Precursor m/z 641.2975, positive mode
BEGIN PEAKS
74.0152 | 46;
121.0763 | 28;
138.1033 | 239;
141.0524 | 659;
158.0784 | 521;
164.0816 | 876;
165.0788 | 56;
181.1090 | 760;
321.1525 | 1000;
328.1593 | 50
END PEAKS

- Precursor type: [2M+H]+
- Calc. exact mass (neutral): 320.1449
- Elemental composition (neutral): C16H18F2N4O
- Formula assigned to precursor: C32H37F4N8O2+
- Notes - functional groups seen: urea, benzene ring, pyrazole, aryl fluoride
- Give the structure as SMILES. CC(NC(=O)NC1CCc2cn[nH]c2C1)c1c(F)cccc1F
- Which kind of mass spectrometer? Bruker timsTOF Pro 2
- CE: 40 eV
- CCS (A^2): 237.0
